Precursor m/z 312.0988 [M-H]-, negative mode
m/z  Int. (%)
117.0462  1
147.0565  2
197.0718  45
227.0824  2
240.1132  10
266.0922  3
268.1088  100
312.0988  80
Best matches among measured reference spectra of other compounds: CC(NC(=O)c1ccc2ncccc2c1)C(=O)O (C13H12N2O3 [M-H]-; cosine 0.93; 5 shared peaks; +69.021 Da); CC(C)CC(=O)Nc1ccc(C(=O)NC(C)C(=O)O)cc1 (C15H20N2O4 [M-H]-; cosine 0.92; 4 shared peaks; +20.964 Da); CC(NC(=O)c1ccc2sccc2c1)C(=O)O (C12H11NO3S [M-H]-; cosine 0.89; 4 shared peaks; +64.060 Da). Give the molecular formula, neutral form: C16H15N3O4. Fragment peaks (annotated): 268.1088 C15H14N3O2-, 240.1132 C14H14N3O-, 197.0718 C12H9N2O-. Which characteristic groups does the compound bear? carboxylic acid; amide; benzene ring; pyridine. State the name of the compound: 2-{[4-(pyridine-2-amido)phenyl]formamido}propanoic acid. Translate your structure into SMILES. CC(NC(=O)c1ccc(NC(=O)c2ccccn2)cc1)C(=O)O. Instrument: Bruker timsTOF Pro 2. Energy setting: stepped 20/40/60 eV. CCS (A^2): 199.5.
